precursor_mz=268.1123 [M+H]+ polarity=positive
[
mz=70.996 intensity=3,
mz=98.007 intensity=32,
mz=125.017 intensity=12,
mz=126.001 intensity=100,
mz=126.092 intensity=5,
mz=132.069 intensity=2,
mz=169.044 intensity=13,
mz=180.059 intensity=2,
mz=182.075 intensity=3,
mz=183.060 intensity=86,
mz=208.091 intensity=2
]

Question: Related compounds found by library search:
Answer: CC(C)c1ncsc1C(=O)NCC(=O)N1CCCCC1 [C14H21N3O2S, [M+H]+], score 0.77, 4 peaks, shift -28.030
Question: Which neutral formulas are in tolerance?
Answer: C10H11F2N7 (+2.3 ppm), C10H22NO3PS (-2.9 ppm), C12H17N3O2S (+3.3 ppm); 20 CHNOPSFCl formulas within 10 ppm
Question: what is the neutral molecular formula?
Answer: C12H17N3O2S
Question: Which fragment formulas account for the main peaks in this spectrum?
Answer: 183.060 C8H11N2OS+, 169.044 C7H9N2OS+, 126.001 C5H4NOS+, 125.017 C5H5N2S+, 98.007 C4H4NS+
Question: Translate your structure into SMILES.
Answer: CCC1C(=O)N(C)CCN1C(=O)c1cc(C)sn1
Question: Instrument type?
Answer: Bruker timsTOF Pro 2
Question: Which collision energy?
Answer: 40 eV
Question: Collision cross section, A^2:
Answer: 159.1
